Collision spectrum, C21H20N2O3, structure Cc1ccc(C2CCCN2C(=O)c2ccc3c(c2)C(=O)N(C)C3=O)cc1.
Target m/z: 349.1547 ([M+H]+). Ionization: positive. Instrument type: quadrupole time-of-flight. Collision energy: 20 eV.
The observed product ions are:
105.0701 <4>  145.1018 <100>  188.0350 <82>  205.0611 <6>  217.0613 <6>  257.0926 <34>  349.1548 <75>
